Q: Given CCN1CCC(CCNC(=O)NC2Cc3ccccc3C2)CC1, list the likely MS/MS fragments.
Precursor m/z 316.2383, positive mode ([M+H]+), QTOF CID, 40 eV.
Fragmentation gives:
- m/z:84.0813 intensity:3.0 id:C5H10N+
- m/z:112.1128 intensity:10.0 id:C7H14N+
- m/z:117.0702 intensity:19.7 id:C9H9+
- m/z:140.1440 intensity:100.0 id:C9H18N+
- m/z:157.1702 intensity:2.2 id:C9H21N2+
- m/z:183.1498 intensity:93.4 id:C10H19N2O+
Ion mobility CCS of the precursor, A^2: 179.4
